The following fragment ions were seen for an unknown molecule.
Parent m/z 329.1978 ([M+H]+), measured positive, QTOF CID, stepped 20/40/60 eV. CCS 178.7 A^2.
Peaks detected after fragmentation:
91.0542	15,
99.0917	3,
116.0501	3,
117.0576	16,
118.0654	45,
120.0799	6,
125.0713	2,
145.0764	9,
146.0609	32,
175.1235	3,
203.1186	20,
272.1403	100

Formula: C18H24N4O2
Groups: amide; aniline nitrogen; benzene ring
Smiles: CCCCc1noc(CNc2cc(C(=O)NC3CC3)ccc2C)n1
